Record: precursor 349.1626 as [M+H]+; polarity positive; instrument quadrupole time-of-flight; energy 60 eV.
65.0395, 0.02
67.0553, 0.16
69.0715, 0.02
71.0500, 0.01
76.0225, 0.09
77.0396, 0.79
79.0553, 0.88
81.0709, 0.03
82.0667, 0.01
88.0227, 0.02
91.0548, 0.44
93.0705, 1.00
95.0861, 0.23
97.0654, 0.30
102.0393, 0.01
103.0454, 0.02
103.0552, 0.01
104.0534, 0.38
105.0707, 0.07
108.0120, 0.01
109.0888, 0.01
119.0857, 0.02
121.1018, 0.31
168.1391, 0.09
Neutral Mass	348.1541
Candidate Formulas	C8H17F5N10 (-1.3 ppm), C15H28N2O3S2 (+3.4 ppm), C18H24F4S (+5.3 ppm), C13H19F3N6O2 (+9.1 ppm); 61 CHNOPSFCl formulas within 10 ppm
Formula	C15H28N2O3S2
Precursor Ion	C15H29N2O3S2+
Fragments	104.0534 C4H10NS+, 93.0705 C7H9+, 91.0548 C7H7+, 79.0553 C6H7+, 77.0396 C6H5+
Name	N-[2-(thiomorpholine-4-sulfonyl)ethyl]-1-oxaspiro[4.5]decan-8-amine
Smiles	O=S(=O)(CCNC1CCC2(CCCO2)CC1)N1CCSCC1
